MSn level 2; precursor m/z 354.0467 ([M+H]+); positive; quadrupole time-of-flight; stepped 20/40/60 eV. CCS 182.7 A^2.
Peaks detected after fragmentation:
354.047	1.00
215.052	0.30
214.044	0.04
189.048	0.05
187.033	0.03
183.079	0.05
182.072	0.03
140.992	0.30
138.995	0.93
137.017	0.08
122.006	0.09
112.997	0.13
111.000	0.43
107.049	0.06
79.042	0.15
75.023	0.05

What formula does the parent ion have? C18H13ClN3OS+. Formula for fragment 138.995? C7H4ClO+. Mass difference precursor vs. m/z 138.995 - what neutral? C11H9N3S. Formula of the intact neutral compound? C18H12ClN3OS. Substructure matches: amide, benzene ring, pyridine, thiophene, imidazole, aryl chloride. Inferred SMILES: O=C(Nc1c(-c2cccs2)nc2ccccn12)c1ccc(Cl)cc1.
